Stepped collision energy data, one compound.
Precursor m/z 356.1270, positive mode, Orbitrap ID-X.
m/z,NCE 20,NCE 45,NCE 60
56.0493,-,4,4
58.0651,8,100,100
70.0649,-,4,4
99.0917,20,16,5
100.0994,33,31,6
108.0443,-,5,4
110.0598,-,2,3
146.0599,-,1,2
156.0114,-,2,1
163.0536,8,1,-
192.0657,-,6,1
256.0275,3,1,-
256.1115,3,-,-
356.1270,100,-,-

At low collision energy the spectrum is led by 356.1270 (C15H22N3O5S+); at high energy, 58.0651 (C3H8N+) takes over.
Ionized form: [M+H]+
Main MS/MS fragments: 100.0994 C5H12N2+; 99.0917 C5H11N2+; 58.0651 C3H8N+
Which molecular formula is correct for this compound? C15H21N3O5S
Write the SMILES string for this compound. CN1CCN(S(=O)(=O)c2ccc(NC(=O)CCC(=O)O)cc2)CC1
